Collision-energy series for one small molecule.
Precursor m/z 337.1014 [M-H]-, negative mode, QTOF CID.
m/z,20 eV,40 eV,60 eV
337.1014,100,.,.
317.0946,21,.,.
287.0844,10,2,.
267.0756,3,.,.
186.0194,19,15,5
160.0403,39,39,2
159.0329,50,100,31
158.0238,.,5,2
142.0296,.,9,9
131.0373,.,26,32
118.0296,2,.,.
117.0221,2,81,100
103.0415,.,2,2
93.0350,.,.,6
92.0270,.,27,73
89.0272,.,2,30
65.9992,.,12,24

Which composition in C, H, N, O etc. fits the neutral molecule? C16H16F2N2O4
Structure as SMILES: O=C(c1cc(-c2cccc(O)c2)on1)N1CCC(F)(F)C(CO)C1
Structure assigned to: 3-{3-[4,4-difluoro-3-(hydroxymethyl)piperidine-1-carbonyl]-1,2-oxazol-5-yl}phenol
